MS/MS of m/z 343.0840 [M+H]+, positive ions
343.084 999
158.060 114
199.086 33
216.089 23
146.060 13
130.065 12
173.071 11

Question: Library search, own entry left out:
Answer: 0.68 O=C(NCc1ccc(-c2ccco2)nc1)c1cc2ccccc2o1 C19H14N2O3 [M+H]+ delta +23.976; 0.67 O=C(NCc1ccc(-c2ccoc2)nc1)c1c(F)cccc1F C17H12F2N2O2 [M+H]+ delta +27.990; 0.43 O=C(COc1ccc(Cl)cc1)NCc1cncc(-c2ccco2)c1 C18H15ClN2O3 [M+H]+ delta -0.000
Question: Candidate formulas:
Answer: C18H15ClN2O3 (-1.2 ppm), C16H19FO3S2 (+2.2 ppm), C10H15N8O2PS (-2.6 ppm), C17H7FN8 (-3.1 ppm); 48 CHNOPSFCl formulas within 5 ppm
Question: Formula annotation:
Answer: C18H15ClN2O3
Question: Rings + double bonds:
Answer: 12
Question: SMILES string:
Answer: O=C(COc1ccc(Cl)cc1)NCc1cccnc1-c1ccco1
Question: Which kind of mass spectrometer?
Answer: Orbitrap ID-X
Question: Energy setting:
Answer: NCE 20
